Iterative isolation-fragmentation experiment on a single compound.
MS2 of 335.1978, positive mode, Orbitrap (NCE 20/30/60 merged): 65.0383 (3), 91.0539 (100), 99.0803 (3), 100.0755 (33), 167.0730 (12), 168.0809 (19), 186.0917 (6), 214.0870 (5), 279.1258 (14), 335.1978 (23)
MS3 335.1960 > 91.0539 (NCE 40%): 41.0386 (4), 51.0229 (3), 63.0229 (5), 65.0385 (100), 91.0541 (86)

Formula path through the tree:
C18H27N2O4+ -(C11H20N2O4)-> C7H7+
{"adduct": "[M+H]+", "formula": "C18H26N2O4", "smiles": "O=C(OCc1ccccc1)N1CCCC(O)(CN2CCOCC2)C1"}
